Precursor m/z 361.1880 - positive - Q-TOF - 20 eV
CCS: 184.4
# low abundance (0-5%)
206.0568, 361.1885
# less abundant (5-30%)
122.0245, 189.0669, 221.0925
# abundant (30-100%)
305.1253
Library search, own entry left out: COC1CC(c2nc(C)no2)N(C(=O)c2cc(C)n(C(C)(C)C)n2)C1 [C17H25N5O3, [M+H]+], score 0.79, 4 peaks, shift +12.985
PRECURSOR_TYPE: [M+H]+
Monoisotopic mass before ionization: 360.1798
Neutral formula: C18H24N4O4
Write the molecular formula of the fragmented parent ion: C18H25N4O4+
Elucidated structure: CCC(C)Oc1cc(C(=O)N2CC(OC)CC2c2nnc(C)o2)ccn1
